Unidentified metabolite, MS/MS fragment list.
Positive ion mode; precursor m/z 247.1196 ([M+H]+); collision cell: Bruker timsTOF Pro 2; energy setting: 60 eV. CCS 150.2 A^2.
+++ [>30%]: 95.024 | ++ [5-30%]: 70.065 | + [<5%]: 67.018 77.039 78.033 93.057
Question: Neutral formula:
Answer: C12H14N4O2
Question: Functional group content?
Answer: amide; pyrrolidine; pyrazole
Question: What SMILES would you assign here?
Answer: Cc1cc(C2CCCN2C(=O)c2cc[nH]n2)no1
